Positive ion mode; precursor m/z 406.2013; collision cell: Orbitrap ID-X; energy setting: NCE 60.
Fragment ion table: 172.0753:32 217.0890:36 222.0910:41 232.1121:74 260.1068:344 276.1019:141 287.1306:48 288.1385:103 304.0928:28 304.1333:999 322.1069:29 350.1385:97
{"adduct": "[M+H]+", "formula": "C25H27NO4", "smiles": "c12cc(-c3c(C(OC(C)(C)C)C(=O)O)c(C)nc4ccccc34)ccc1OCCC2"}
